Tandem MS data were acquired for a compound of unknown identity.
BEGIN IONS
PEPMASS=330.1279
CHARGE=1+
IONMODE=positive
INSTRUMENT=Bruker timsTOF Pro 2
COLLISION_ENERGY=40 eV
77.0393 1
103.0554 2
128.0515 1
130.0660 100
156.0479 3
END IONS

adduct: [M+H]+
formula: C17H19N3O2S
smiles: O=C(NCc1cc2ccccc2[nH]1)C1CSC2(C)CCC(=O)N12
